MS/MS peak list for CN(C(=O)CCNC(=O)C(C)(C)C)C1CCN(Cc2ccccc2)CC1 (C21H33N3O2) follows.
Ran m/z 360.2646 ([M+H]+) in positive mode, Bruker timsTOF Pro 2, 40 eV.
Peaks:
91.0545 <100>; 174.1281 <95>; 156.1021 <13>; 114.0917 <8>; 259.1803 <5>; 205.1699 <4>; 85.0644 <4>; 72.0445 <2>
Collision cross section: 185.6
